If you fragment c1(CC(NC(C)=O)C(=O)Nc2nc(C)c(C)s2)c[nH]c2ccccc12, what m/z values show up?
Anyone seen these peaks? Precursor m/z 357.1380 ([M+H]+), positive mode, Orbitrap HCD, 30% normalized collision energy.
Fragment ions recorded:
above 30% of base peak:
129.048
5-30%:
159.091, 201.102, 210.069
below 5%:
187.086
